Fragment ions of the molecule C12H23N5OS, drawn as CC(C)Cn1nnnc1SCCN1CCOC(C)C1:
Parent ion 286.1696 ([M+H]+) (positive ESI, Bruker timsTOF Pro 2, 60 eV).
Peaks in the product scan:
70.066; 8% C4H8N+
82.066; 8% C5H8N+
84.082; 42% C5H10N+
96.082; 19% C6H10N+
98.097; 9% C6H12N+
99.069; 14%
114.092; 100% C6H12NO+
128.108; 49% C7H14NO+
